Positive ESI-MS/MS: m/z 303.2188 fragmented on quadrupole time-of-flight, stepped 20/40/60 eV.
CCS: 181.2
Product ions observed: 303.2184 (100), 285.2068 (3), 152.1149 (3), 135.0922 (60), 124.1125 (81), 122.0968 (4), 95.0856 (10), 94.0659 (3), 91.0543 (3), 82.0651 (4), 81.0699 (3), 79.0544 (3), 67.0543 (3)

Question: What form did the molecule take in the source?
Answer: [M+H]+
Question: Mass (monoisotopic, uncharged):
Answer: 302.2107
Question: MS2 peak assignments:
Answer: 135.0922 C8H11N2+, 124.1125 C8H14N+, 95.0856 C7H11+
Question: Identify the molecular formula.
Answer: C17H26N4O
Question: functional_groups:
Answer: amide; secondary amine; pyrrolidine; pyrazole
Question: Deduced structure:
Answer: Cn1nc(CNC(=O)C23CCCCC2NCC3)cc1C1CC1
